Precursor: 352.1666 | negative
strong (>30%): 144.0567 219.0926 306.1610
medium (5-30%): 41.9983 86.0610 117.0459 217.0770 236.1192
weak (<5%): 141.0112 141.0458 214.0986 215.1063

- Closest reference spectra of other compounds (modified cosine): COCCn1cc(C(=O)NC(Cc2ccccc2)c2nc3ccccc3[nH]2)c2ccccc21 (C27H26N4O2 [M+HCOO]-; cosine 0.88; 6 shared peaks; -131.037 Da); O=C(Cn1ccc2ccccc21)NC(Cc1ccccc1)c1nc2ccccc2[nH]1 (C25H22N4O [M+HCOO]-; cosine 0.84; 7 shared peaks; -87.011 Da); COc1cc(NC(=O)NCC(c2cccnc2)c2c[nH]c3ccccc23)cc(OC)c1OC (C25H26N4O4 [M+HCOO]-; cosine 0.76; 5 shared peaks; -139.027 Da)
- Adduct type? [M+HCOO]-
- Candidate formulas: C19H21N3O (-0.2 ppm), C9H19F2N9O (+1.1 ppm), C16H22FN3O2 (-3.9 ppm); 8 CHNOPSFCl formulas within 5 ppm
- Which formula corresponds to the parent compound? C19H21N3O
- double_bond_equivalents: 11
- Can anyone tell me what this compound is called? N-[1-(1H-benzimidazol-2-yl)-2-phenylethyl]-2-methylpropanamide
- Translate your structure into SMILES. CC(C)C(=O)NC(Cc1ccccc1)c1nc2ccccc2[nH]1
- Instrument: Orbitrap ID-X, MSn scans merged into one pseudo-MS2
- Energy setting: merged NCE 15/20/40/60
